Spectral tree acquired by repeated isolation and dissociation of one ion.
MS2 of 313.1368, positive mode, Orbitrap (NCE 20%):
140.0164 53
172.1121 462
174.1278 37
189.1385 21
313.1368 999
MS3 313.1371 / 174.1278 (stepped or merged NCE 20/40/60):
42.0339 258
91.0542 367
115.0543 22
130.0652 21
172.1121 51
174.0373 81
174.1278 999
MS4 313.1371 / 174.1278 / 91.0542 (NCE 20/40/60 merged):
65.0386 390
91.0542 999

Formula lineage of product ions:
C18H21N2OS+, minus C6H5NOS gives C12H16N+, minus C5H9N gives C7H7+
adduct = [M+H]+
formula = C18H20N2OS
smiles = CC(=NNC(=O)Cc1cccs1)c1ccc2c(c1)CCCC2
